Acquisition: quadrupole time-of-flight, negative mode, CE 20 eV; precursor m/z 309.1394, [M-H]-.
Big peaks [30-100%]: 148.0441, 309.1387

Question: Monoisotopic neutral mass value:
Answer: 310.1463
Question: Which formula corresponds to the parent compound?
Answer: C14H22N4O2S
Question: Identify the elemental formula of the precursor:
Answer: C14H21N4O2S-
Question: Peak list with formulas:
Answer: 148.0441 C5H10NO2S-
Question: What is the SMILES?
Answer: O=S(=O)(NC1CCCC1)C1CCCN(c2cnccn2)C1
